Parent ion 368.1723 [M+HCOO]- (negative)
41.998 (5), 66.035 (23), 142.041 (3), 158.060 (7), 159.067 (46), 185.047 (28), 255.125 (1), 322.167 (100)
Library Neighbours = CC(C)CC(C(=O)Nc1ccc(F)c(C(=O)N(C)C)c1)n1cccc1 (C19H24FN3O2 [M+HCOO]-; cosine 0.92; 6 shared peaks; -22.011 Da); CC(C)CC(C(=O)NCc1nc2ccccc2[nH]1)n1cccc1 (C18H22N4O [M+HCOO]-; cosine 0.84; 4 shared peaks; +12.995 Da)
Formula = C18H21N5O
Fragments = 322.167 C18H20N5O-, 185.047 C9H5N4O-, 159.067 C8H7N4-, 158.060 C8H6N4-, 66.035 C4H4N-
Diagnostic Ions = 41.998 = cyanate
Smiles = c1c(NC(=O)C(CC(C)C)n2cccc2)cccc1-c1ncn[nH]1
Instrument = Orbitrap ID-X, MSn scans merged into one pseudo-MS2
Collision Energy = NCE 15/20/40/60 merged
